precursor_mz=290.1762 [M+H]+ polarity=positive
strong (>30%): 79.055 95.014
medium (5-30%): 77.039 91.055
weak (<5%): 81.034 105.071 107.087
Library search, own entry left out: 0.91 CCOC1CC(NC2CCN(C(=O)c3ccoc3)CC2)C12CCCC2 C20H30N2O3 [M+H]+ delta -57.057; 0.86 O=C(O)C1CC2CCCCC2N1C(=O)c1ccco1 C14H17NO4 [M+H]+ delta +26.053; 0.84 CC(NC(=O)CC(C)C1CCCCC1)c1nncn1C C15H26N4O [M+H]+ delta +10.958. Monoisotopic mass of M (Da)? 289.1678. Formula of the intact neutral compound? C17H23NO3. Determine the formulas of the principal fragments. 95.014 C5H3O2+, 79.055 C6H7+, 77.039 C6H5+. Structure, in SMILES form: C12CCC(C1)C1(C2)CN(C(=O)c2ccco2)CC(C)(C)O1. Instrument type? Bruker timsTOF Pro 2. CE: 60 eV. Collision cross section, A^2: 166.0.
